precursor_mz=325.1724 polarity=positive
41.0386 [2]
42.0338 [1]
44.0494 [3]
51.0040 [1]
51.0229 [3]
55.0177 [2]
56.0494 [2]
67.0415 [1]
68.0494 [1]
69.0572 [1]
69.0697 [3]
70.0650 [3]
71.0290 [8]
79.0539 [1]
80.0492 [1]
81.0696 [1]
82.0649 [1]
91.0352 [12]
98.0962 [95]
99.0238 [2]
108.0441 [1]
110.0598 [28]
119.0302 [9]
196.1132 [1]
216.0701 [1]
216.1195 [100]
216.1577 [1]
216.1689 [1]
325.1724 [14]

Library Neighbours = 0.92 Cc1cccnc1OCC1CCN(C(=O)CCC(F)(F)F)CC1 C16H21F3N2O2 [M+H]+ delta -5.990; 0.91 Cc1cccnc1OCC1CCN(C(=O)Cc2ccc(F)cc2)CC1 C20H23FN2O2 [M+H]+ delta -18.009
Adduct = [M+H]+
Candidate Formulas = C17H22F2N2O2 (+0.6 ppm), C20H24N2S (-2.8 ppm), C15H27F2O3P (-4.5 ppm); 17 CHNOPSFCl formulas within 5 ppm
Formula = C17H22F2N2O2
Fragments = 216.1195 C11H16F2NO+; 110.0598 C6H8NO+; 98.0962 C6H12N+
Rdbe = 7
Name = 4-{[1-(3,3-difluorocyclobutanecarbonyl)piperidin-4-yl]methoxy}-3-methylpyridine
Smiles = Cc1cnccc1OCC1CCN(C(=O)C2CC(F)(F)C2)CC1
Instrument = Orbitrap ID-X, MSn scans merged into one pseudo-MS2
Collision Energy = NCE 20/30/40/60 merged
